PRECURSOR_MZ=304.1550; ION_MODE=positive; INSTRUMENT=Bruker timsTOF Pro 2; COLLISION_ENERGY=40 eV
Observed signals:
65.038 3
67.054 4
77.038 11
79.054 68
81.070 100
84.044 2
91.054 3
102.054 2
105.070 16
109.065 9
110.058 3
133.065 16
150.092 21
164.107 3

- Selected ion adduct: [M+H]+
- Give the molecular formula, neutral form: C17H21NO4
- What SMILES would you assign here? CC(COc1ccccc1)(NC(=O)C1CC1C1CC1)C(=O)O
